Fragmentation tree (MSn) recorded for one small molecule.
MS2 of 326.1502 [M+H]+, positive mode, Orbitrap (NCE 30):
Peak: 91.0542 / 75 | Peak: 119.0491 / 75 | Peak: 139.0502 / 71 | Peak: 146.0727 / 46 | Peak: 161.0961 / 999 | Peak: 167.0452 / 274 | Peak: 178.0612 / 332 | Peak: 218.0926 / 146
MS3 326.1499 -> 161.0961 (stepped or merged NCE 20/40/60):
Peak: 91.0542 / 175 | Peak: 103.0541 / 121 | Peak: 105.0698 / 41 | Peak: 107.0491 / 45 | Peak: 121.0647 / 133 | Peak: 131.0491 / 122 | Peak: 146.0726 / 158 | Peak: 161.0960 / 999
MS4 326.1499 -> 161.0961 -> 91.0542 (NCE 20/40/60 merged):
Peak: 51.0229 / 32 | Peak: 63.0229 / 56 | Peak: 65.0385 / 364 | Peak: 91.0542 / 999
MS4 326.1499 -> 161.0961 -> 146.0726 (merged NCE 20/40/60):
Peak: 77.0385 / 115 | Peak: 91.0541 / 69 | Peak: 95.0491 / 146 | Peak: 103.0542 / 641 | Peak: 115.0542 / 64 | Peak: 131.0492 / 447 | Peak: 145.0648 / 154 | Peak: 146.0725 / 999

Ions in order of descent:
C18H20N3O3+ -(C7H7N3O2)-> C11H13O+ -(C4H6O)-> C7H7+
C18H20N3O3+ -(C7H7N3O2)-> C11H13O+ -(CH3)-> C10H10O+
Question: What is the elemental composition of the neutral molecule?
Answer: C18H19N3O3
Question: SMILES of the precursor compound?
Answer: COc1ccc(C2CCN(C(=O)c3ccc(C(N)=O)cn3)C2)cc1
